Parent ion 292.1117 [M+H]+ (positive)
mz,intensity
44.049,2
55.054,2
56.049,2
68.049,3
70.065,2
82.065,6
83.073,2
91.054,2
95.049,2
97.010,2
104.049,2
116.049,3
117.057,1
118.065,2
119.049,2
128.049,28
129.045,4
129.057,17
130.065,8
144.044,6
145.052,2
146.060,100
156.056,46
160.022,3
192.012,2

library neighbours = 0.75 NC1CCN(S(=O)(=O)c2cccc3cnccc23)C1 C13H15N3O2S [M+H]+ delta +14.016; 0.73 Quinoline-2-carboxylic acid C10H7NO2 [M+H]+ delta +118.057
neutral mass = 291.1041
candidate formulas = C12H11F2N7 (+0.1 ppm), C14H17N3O2S (+0.9 ppm), C22H13N (-1.3 ppm), C11H18FN3O3S (-3.0 ppm), C12H22NO3PS (-4.7 ppm); 18 CHNOPSFCl formulas within 5 ppm
formula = C14H17N3O2S
rdbe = 8
smiles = NC1CCN(S(=O)(=O)c2cccc3cnccc23)CC1
instrument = Orbitrap ID-X
collision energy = NCE 60
